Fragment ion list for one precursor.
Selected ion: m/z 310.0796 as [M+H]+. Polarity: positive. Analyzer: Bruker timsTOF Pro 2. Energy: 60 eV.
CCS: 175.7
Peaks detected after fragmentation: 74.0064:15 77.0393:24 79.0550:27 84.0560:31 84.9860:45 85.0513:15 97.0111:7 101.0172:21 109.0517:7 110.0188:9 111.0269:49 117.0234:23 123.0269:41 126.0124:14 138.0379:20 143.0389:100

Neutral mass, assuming [M+H]+: 310.0796 - 1.0073 = 309.0723 Da.
formula_candidates=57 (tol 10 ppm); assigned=C12H15N5OS2; error=+1.7 ppm; rdbe=8
Fragment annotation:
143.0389 C4H7N4S+, loss of C8H9NOS
123.0269 C7H7S+, loss of C5H9N5OS
117.0234 C2H5N4S+, loss of C10H11NOS
111.0269 C6H7S+, loss of C6H9N5OS
84.9860 C2HN2S+, loss of C10H15N3OS
The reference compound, CC(Sc1nnc(N)[nH]1)C(=O)N1CCc2sccc2C1, has the formula C12H15N5OS2.
